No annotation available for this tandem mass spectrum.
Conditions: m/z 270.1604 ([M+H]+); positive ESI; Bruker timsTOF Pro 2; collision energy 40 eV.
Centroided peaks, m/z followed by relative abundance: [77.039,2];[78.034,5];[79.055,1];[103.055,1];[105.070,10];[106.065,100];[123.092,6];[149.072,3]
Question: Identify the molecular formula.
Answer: C16H19N3O
Question: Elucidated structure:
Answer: c1ccnc(C(C)NC(=O)NC(C)c2ccccc2)c1
